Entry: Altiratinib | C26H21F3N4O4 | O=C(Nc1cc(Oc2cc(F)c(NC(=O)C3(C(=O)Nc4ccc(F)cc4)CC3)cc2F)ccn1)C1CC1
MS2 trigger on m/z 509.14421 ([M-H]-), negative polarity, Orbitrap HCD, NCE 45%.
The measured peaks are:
[110.04121,"4" (C6H5FN-)|143.01901,"4"|177.06703,"70" (C9H9N2O2-)|178.06746,"7" (C10H9FNO-)|191.03879,"6"|216.05771,"4" (C11H7FN3O-)|236.08296,"4"|243.04457,"16"|244.05247,"5" (C12H7FN3O2-)|257.07272,"10" (C14H10FN2O2-)|264.07736,"17" (C15H10N3O2-)|284.08362,"100" (C15H11FN3O2-)|304.08966,"34" (C18H11FN3O-)|312.07834,"66"|330.06903,"6" (C16H10F2N3O3-)|332.10315,"3" (C19H14N3O3-)|352.10919,"38"|421.10989,"4"]
